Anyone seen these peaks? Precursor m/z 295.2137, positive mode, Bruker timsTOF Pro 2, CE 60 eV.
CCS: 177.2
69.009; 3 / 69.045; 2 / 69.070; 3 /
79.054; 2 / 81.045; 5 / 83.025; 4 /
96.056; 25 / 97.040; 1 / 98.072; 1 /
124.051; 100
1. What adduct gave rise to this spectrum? [M+H]+
2. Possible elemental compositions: C15H26N4O2 (+2.9 ppm), C12H30N4O2S (-8.6 ppm), C10H24F2N8 (-9.4 ppm); 10 CHNOPSFCl formulas within 10 ppm
3. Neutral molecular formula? C15H26N4O2
4. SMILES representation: CCC(C)n1nc(NC(=O)N2CC(C(C)(C)O)C2)cc1C
